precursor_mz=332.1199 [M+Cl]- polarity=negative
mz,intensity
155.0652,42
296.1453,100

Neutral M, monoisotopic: 297.1511. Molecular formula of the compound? C14H23N3O2S. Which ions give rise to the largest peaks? 155.0652 C7H11N2S-. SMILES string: CC(C)(C)c1cnc(NC(=O)NC2CC(O)C2(C)C)s1. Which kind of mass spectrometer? Orbitrap ID-X. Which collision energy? NCE 20%.
